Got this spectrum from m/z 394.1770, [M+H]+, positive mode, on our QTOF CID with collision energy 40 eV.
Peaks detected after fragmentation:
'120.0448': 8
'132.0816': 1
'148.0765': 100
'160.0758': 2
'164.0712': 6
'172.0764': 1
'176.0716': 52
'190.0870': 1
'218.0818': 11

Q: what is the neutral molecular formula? C22H23N3O4
State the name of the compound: 1-[3-(2-methyl-3-oxo-3,4-dihydro-2H-1,4-benzoxazin-4-yl)propanoyl]-1,2,3,4-tetrahydroquinoline-3-carboxamide
Q: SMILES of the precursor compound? CC1Oc2ccccc2N(CCC(=O)N2CC(C(N)=O)Cc3ccccc32)C1=O
